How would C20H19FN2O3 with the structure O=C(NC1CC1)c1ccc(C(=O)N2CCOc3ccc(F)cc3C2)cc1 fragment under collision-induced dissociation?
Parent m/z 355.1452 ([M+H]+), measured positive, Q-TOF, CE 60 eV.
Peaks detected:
188.071=3 "C11H10NO2+"
160.076=10 "C10H10NO+"
145.052=9 "C9H7NO+"
133.065=6 "C9H9O+"
132.080=3 "C9H10N+"
132.020=8 "C8H4O2+"
130.066=3
117.058=11 "C8H7N+"
115.055=19 "C9H7+"
105.070=6 "C8H9+"
104.026=100 "C7H4O+"
103.042=4 "C7H5N+"
103.018=4 "C7H3O+"
91.055=4
77.039=24 "C6H5+"
76.031=10 "C6H4+"
